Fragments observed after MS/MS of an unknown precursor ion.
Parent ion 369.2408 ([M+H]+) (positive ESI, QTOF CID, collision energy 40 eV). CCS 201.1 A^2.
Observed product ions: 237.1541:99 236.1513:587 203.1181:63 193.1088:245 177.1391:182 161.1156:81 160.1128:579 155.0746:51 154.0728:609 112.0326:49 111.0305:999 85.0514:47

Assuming [M+H]+, what neutral mass results? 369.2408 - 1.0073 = 368.2335 Da.
34 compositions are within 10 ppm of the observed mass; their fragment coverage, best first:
C17H29FN6O2 -0.2 ppm, 95%
C20H28N6O +2.9 ppm, 92%
C17H32N6OS -6.3 ppm, 92%
C12H30ClFN10 +2.1 ppm, 75%
C20H36N2S2 +4.2 ppm, 61%
Fragment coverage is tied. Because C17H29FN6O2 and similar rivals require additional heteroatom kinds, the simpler C20H28N6O is chosen (+2.9 ppm; RDBE 10).
Can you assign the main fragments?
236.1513 C11H18N5O+, loss of C9H11N
203.1181 C12H15N2O+, loss of C8H14N4
193.1088 C9H13N4O+, loss of C11H16N2
177.1391 C11H17N2+, loss of C9H12N4O
160.1128 C11H14N+, loss of C9H15N5O
154.0728 C5H8N5O+, loss of C15H21N
111.0305 C3H3N4O+, loss of C17H26N2
Result: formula C20H28N6O, SMILES C(CNC(=O)Nc1ncn(C2CCCCC2)n1)N1CCc2ccccc2C1
